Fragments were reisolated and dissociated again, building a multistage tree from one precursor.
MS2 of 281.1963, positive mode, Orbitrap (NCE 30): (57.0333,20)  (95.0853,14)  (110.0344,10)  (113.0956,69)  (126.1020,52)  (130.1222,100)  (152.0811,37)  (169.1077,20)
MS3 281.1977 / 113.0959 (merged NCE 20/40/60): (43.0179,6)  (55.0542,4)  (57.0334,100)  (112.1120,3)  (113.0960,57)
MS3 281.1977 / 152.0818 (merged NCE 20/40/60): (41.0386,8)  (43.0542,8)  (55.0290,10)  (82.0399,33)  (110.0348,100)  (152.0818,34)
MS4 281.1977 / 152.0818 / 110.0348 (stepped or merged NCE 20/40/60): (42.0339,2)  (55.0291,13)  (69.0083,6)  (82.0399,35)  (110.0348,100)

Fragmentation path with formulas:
C14H25N4O2+, minus C7H12N4O gives C7H13O+
C14H25N4O2+, minus C7H15NO gives C7H10N3O+, minus C3H6 gives C4H4N3O+
ADDUCT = [M+H]+
FORMULA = C14H24N4O2
SMILES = CC(NC(=O)Nc1ccn(C(C)C)n1)C1CCCCO1
